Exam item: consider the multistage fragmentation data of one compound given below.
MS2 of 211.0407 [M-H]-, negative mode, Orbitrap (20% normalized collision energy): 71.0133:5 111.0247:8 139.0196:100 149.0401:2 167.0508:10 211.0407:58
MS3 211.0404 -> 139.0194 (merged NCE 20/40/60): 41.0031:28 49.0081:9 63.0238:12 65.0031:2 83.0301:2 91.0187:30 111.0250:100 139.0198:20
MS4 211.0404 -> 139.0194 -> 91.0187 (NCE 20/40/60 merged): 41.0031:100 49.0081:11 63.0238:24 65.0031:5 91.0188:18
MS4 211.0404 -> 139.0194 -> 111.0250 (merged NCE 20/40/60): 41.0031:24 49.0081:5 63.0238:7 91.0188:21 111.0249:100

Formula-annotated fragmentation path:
C10H8FO4- -(FH5O3)-> C10H3O- -(C4)-> C6H3O-
C10H8FO4- -(FH5O3)-> C10H3O- -(CO)-> C9H3-
Question: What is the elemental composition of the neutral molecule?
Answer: C10H9FO4
Question: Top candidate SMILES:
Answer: O=C(O)C1CC(O)c2cc(F)ccc2O1
Question: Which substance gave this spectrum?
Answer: 6-Fluoro-4-hydroxy-3,4-dihydro-2H-1-benzopyran-2-carboxylic acid
